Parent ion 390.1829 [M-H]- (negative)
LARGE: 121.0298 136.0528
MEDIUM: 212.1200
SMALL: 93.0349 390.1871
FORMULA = C23H25N3O3
SMILES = COc1ccc(CC(=O)Nc2c(C)c(C3CC3)nn2-c2ccccc2)cc1OC
INSTRUMENT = Bruker timsTOF Pro 2
COLLISION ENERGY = 40 eV
CCS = 202.1
